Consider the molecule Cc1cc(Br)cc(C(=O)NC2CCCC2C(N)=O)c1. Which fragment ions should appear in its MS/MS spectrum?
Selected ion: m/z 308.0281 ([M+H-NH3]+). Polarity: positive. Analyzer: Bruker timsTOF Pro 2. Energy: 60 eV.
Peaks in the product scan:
mz abundance
65.0388 11
67.0544 34
89.0386 51
90.0463 97
95.0494 100
168.9657 51
196.9605 8
Ion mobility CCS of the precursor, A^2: 164.0
